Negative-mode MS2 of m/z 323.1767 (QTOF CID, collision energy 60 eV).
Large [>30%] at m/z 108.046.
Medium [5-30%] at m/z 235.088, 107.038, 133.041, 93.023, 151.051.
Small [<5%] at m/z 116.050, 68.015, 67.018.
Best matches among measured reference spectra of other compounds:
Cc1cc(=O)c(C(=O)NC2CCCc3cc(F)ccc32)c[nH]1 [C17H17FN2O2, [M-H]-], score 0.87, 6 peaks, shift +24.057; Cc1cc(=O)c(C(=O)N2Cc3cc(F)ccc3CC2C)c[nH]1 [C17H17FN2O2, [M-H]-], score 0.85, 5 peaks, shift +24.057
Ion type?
[M-H]-
Formula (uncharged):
C20H24N2O2
Assigned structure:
Cc1cc(=O)c(C(=O)NC2c3ccccc3CCC2C(C)C)c[nH]1
